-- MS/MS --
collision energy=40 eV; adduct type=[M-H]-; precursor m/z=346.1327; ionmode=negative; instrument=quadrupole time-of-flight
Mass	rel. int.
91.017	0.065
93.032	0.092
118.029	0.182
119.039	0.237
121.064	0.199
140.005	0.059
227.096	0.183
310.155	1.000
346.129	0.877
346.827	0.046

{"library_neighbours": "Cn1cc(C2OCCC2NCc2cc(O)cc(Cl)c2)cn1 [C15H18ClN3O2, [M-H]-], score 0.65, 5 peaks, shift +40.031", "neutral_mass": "347.1401", "candidate_formulas": "C18H22ClN3O2 (-0.2 ppm), C13H24F3NO4S (+6.2 ppm), C11H16F3N9O (-8.7 ppm), C15H26ClN3O2S (-9.9 ppm); 64 CHNOPSFCl formulas within 10 ppm", "formula": "C18H22ClN3O2", "neutral_losses": "ClH (hydrogen chloride) to 310.155", "smiles": "c1c(O)cc(CNC2CCOC2c2cnn(CC3CC3)c2)cc1Cl"}
